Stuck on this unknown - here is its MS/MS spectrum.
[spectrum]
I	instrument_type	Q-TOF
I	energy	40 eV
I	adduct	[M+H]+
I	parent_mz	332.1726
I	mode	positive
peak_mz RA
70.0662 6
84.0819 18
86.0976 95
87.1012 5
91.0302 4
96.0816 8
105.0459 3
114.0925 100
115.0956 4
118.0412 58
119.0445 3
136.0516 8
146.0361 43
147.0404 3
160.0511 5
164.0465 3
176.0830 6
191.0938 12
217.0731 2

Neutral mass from [M+H]+: 332.1726 - 1.0073 = 331.1653 Da.
Formula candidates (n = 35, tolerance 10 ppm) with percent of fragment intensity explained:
C13H22FN5O4 -0.8 ppm, 97%
C14H26N3O4P -2.3 ppm, 97%
C16H21N5O3 +2.7 ppm, 98%
C15H26ClN3O3 -2.9 ppm, 96%
Tie-break: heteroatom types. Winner C16H21N5O3 (+2.7 ppm, RDBE 9); runner-up C13H22FN5O4 needs more element kinds.
My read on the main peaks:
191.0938 C9H11N4O+, loss of C7H11NO2
146.0361 C7H4N3O+, loss of C9H18N2O2
136.0516 C6H6N3O+, loss of C10H16N2O2
118.0412 C6H4N3+, loss of C10H18N2O3
114.0925 C6H12NO+, loss of C10H10N4O2
86.0976 C5H12N+, loss of C11H10N4O3
84.0819 C5H10N+, loss of C11H12N4O3
Substructure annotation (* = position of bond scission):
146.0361 *c1ccc(-c2noc(*)n2)cn1
114.0925 *C1CN(C)CC(C)O1
86.0976 *CN(C)CC(*)C
84.0819 *CN(C)CC(*)C
Identified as CC1CN(C)CC(c2nc(-c3ccc(C(=O)N(C)C)nc3)no2)O1 (molecular formula C16H21N5O3).
